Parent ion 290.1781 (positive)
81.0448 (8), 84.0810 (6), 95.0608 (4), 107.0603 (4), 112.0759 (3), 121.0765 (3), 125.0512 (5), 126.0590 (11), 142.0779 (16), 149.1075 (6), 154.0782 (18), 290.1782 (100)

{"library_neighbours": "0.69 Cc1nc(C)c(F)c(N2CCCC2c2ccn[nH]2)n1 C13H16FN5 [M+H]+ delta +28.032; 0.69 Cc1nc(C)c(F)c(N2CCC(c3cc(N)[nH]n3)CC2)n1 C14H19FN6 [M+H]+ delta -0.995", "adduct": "[M+H]+", "formula": "C15H20FN5", "fragments": "154.0782 C7H9FN3+, 142.0779 C6H9FN3+, 126.0590 C6H7FN2+, 84.0810 C5H10N+, 81.0448 C4H5N2+", "smiles": "Cc1nc(C)c(F)c(N2CCC(Cc3ccn[nH]3)CC2)n1", "instrument": "Bruker timsTOF Pro 2", "collision_energy": "20/40/60 eV combined", "ccs": "170.4"}
